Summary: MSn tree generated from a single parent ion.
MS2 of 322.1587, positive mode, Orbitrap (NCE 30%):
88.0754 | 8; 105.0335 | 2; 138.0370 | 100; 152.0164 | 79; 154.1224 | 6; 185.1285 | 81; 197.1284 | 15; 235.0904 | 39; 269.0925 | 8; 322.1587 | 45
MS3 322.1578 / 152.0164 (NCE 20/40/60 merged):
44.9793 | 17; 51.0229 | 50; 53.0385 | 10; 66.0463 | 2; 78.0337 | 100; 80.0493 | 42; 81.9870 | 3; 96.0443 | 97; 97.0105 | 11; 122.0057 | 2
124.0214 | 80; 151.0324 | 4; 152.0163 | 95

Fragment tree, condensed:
C16H24N3O2S+, minus C9H18N2O gives C7H6NOS+
{"adduct": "[M+H]+", "formula": "C16H23N3O2S", "smiles": "O=C(C1CN(Cc2nc3c(s2)CCC3)CCO1)N1CCCC1"}
